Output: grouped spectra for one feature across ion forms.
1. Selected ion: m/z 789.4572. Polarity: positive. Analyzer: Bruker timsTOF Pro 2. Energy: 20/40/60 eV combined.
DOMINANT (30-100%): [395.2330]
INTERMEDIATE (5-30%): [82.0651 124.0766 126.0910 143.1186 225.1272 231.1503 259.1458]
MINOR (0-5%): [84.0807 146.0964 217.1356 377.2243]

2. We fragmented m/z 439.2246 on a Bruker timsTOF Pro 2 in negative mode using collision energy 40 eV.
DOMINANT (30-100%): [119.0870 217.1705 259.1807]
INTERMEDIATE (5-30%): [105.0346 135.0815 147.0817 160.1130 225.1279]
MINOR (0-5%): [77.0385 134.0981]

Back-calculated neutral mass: 394.2250 from 789.4572 as [2M+H]+; 394.2264 from 439.2246 as [M+HCOO]-.
What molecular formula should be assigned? C24H30N2O3
Main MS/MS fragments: from the [2M+H]+ precursor, 395.2330 C24H31N2O3+; 259.1458 C15H19N2O2+; 143.1186 C7H15N2O+; 126.0910 C7H12NO+; 124.0766 C7H10NO+
Candidate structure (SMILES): CC(=O)N1CCC(NC(=O)C(Oc2cccc(C(C)C)c2)c2ccccc2)CC1
